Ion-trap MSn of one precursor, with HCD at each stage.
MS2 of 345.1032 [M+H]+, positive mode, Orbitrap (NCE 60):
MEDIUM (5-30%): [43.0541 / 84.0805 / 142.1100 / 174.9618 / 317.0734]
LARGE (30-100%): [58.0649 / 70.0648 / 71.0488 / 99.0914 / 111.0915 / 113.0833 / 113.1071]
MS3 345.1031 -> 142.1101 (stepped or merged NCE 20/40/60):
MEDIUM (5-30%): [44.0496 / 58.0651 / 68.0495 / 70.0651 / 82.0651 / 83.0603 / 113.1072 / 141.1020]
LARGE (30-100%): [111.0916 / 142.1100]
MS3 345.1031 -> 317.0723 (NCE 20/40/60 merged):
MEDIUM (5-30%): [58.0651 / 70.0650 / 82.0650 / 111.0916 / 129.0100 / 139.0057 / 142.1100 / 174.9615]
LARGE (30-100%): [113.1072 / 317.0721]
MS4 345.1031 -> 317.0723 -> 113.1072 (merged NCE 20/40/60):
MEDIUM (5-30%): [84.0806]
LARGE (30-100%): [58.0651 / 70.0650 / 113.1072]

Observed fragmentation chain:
C15H22ClN2O3S+ -(C8H8ClO2S)-> C7H14N2O+
C15H22ClN2O3S+ -(C2H4)-> C13H18ClN2O3S+ -(C7H5ClO3S)-> C6H13N2+
1. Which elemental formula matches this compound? C15H21ClN2O3S
2. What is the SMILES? C1COCC1N1CCCN(S(=O)(=O)c2cccc(Cl)c2)CC1
